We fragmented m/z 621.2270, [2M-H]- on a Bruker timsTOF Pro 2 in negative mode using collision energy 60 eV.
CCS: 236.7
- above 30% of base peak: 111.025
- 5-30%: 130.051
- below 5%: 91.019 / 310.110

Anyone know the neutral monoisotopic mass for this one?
311.1169
What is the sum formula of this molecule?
C15H18FNO5
Structure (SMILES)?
O=C(O)C1COCCN1C(=O)CCCOc1ccccc1F
